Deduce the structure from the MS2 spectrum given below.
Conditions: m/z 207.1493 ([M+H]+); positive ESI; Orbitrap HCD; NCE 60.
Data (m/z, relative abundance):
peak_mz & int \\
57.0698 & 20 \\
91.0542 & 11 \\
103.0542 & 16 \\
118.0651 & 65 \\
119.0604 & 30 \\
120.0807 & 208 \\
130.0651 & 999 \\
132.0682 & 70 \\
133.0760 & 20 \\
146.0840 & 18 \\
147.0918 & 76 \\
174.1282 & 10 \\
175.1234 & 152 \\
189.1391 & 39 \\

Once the [M+H]+ adduct is accounted for, M = 207.1493 - 1.0073 = 206.1420 Da.
Which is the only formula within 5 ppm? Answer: C12H18N2O (+0.5 ppm, RDBE 5).
Fragment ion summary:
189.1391 C12H17N2+, loss of water (H2O)
175.1234 C11H15N2+, loss of CH4O
147.0918 C9H11N2+, loss of C3H8O
132.0682 C8H8N2+, loss of C4H11O
130.0651 C9H8N+, loss of C3H11NO
120.0807 C8H10N+, loss of C4H9NO
118.0651 C8H8N+, loss of C4H11NO
Bond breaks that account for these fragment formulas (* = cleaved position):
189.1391 *NC=Nc1ccc(CCCC)cc1C
147.0918 *Cc1ccc(N=CN*)c(C)c1
132.0682 *NC=Nc1ccc(*)cc1C
130.0651 *C=Nc1ccc(C*)cc1C
Identified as CCCCc1ccc(N=CNO)c(C)c1 (molecular formula C12H18N2O).
Which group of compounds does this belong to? Toluenes
